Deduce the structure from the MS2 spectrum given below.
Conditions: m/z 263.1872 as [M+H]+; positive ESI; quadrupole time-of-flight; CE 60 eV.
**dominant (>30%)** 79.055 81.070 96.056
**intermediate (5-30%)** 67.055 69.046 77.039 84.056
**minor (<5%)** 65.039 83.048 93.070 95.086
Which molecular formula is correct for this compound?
C14H22N4O
What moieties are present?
amide; aniline nitrogen; pyrazole
Propose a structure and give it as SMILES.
CC(NC(=O)Cn1nccc1N)C1CC2CCC1C2
